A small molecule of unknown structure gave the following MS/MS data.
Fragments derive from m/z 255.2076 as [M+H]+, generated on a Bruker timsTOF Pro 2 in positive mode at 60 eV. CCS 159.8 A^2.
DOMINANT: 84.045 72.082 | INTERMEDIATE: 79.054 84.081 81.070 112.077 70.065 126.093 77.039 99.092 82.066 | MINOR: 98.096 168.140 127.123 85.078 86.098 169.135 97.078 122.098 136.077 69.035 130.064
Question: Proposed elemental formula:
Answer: C14H26N2O2
Question: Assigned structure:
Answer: CC(C)N1CCC(N(C)CC2CCCOC2)C1=O
